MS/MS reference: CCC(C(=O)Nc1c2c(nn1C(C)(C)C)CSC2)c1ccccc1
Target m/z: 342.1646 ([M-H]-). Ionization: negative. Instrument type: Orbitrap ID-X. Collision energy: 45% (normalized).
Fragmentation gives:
strong [> 30 %]: [342.164 [C19H24N3OS-],286.101 [C15H16N3OS-],140.028 [C5H6N3S-]]
medium [5–30 %]: [166.008 [C6H4N3OS-],117.071 [C9H9-]]
weak [≤ 5 %]: [196.091 [C9H14N3S-]]
